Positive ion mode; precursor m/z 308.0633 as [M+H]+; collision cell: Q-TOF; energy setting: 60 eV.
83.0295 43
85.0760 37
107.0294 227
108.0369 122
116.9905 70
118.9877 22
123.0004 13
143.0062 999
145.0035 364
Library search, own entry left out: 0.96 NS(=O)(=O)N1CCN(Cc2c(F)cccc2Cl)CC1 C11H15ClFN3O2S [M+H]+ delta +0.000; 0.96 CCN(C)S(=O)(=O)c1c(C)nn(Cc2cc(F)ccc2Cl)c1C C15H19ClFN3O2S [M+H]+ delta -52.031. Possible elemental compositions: C11H15ClFN3O2S (+0.9 ppm), C14H8F3N3O2 (-2.7 ppm), C10H14ClN3O6 (-3.5 ppm), C13H14N3O2PS (+5.2 ppm), C7H19FN3O3PS2 (-9.5 ppm); 63 CHNOPSFCl formulas within 10 ppm. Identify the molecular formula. C11H15ClFN3O2S. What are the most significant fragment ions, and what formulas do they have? 143.0062 C7H5ClF+; 108.0369 C7H5F+; 107.0294 C7H4F+. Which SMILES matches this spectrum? NS(=O)(=O)N1CCN(Cc2ccc(Cl)c(F)c2)CC1.
